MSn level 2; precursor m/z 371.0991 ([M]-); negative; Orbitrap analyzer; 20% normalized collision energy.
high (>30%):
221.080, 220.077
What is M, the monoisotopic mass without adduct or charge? 371.0991. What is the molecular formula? C20H18FNO3S.
